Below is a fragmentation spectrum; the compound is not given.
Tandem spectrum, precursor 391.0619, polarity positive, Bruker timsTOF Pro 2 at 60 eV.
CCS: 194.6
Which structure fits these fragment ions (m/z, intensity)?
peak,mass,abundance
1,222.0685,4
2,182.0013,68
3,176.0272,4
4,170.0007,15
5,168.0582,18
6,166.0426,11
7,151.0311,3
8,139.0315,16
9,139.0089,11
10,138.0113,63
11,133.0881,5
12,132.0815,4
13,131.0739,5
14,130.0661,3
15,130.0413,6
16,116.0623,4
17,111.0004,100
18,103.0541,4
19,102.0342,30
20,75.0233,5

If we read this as [M+H]+, the neutral should be 391.0619 - 1.0073 = 390.0546 Da.
Even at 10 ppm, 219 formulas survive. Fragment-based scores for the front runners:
C15H11FN6O4S -0.1 ppm, 100%
C12H16Cl2N8OS +0.4 ppm, 100%
C19H16Cl2N2O3 +2.1 ppm, 100%
Parsimony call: C19H16Cl2N2O3 (+2.1 ppm, RDBE 12) beats C15H11FN6O4S, which covers the fragments equally but needs more heteroatom kinds.
Fragment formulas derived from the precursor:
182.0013 C8H5ClNO2+, loss of C11H12ClNO
170.0007 C7H5ClNO2+, loss of C12H12ClNO
168.0582 C9H11ClN+, loss of C10H6ClNO3
139.0315 C8H8Cl+, loss of C11H9ClN2O3
138.0113 C7H5ClN+, loss of C12H12ClNO3
111.0004 C6H4Cl+, loss of C13H13ClN2O3
102.0342 C7H4N+, loss of C12H13Cl2NO3
All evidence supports C19H16Cl2N2O3 with the connectivity O=C(CCn1c(=O)oc2cc(Cl)ccc21)N1CCc2ccc(Cl)cc2C1.
